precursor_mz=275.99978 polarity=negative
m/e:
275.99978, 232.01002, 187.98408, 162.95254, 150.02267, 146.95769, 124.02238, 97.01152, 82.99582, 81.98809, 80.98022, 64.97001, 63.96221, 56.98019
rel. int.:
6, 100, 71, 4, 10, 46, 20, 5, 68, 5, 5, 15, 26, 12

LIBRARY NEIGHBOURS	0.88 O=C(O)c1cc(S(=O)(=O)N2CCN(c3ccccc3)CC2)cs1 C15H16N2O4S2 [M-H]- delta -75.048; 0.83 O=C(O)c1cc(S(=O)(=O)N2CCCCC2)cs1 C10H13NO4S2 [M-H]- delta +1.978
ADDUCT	[M-H]-
FORMULA	C9H11NO5S2
SMILES	c1c(S(=O)(=O)N2CCOCC2)csc1C(=O)O
INSTRUMENT	Orbitrap ID-X, MSn scans merged into one pseudo-MS2
COLLISION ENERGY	merged NCE 15/20/40/60
